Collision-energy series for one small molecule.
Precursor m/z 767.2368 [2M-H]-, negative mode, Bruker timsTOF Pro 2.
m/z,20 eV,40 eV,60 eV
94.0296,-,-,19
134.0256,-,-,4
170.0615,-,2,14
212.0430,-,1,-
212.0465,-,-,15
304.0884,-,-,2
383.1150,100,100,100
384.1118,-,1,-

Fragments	383.1150 C22H15N4O3-; 212.0465 C11H6N3O2-; 170.0615 C11H8NO-; 94.0296 C5H4NO-
Formula	C22H16N4O3
Smiles	O=C(Nc1ccc(Oc2ncccn2)cc1)c1cccc(Oc2ccncc2)c1
